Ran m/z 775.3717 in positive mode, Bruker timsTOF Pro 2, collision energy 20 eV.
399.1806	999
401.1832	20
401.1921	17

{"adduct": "[2M+Na]+", "formula": "C22H24N4O2"}
